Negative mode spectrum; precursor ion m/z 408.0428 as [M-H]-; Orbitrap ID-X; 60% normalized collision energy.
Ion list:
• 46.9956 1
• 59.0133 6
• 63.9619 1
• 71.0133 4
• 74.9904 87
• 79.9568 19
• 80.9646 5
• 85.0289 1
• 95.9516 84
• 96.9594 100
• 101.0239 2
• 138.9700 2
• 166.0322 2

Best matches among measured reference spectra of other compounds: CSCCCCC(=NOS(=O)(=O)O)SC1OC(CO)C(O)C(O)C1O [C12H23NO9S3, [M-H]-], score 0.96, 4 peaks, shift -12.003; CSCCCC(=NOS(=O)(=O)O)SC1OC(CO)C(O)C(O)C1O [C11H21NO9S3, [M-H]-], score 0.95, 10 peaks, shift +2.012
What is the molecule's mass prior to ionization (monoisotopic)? 409.0501
Determine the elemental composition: C14H19NO9S2
Substructure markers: 96.9594 = hydrogen sulfate, 79.9568 = SO3 radical anion
Predicted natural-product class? Amino acids and Peptides > Amino acid glycosides > Glucosinolates
Molecular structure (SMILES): O=S(=O)(O)ON=C(Cc1ccccc1)SC1OC(CO)C(O)C(O)C1O
Chemical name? Glucotropaeolin
Taxa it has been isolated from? Lepidium sativum, Lepidium meyenii, Vasconcellea chilensis and 22 more
